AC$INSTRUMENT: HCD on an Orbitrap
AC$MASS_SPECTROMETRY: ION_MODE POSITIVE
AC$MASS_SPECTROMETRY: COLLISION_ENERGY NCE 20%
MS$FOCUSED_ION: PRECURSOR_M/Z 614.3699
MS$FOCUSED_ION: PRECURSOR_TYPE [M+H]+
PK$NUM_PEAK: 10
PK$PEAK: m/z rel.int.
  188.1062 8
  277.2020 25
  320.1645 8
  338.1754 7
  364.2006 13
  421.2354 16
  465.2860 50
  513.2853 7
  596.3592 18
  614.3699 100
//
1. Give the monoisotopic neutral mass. 613.3628
2. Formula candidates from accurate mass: C27H57FN5O3PS2 (+0.3 ppm), C36H47N5O4 (-0.3 ppm), C28H49ClFN9O3 (-0.8 ppm), C35H50F2N3O2P (+2.9 ppm); 124 CHNOPSFCl formulas within 5 ppm
3. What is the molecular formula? C36H47N5O4
4. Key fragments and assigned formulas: 596.3592 C36H46N5O3+, 513.2853 C31H37N4O3+, 465.2860 C27H37N4O3+, 364.2006 C22H26N3O2+, 338.1754 C21H24NO3+, 320.1645 C21H22NO2+, 277.2020 C15H25N4O+, 188.1062 C12H14NO+
5. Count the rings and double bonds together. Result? 16
6. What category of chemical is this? Carboxylic acids and derivatives / Amino acids, peptides, and analogues
7. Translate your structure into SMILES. CC(C)(C)NC(=O)C1CN(Cc2cccnc2)CCN1CC(O)CC(Cc1ccccc1)C(=O)NC1c2ccccc2CC1O
8. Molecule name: indinavir
